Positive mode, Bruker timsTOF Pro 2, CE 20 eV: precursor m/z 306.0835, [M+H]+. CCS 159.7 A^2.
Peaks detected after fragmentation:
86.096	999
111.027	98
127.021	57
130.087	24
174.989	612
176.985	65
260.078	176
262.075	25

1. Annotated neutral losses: CH2O2 (formic acid (or H2O + CO)) to 260.078
2. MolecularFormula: C12H19NO4S2
3. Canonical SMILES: Cc1cc(S(=O)(=O)N(CC(=O)O)CC(C)C)c(C)s1
